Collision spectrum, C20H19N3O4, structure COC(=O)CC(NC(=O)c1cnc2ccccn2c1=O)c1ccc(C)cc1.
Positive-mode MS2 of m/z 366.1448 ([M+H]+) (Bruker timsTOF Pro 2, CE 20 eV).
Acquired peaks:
135.0811 80 "C9H11O+"
147.0558 2 "C8H7N2O+"
173.0352 100 "C9H5N2O2+"
175.0481 5
177.0916 18 "C11H13O2+"
190.0617 63 "C9H8N3O2+"
192.1021 8 "C11H14NO2+"
265.0969 2
292.1081 5 "C17H14N3O2+"
366.1454 80 "C20H20N3O4+"
CCS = 196.6
